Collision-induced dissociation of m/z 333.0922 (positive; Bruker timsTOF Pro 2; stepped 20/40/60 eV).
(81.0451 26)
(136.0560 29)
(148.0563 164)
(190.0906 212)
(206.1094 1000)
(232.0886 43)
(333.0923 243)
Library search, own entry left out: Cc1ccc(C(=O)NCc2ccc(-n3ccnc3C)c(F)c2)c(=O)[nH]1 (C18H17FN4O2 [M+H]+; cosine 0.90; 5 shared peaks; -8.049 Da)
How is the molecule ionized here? [M+H]+
Calculate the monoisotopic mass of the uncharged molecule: 332.0840
Candidate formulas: C10H18F2N2O6S (-1.3 ppm), C16H14ClFN4O (+2.7 ppm), C15H14FN4O2P (+3.3 ppm), C18H14F2O4 (-3.3 ppm); 87 CHNOPSFCl formulas within 10 ppm
What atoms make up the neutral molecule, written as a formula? C16H14ClFN4O
How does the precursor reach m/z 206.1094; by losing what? C5H2ClNO
Structure, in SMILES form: Cc1nccn1-c1ccc(CNC(=O)c2cc(Cl)c[nH]2)cc1F
Proper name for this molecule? 4-chloro-N-{[3-fluoro-4-(2-methyl-1H-imidazol-1-yl)phenyl]methyl}-1H-pyrrole-2-carboxamide
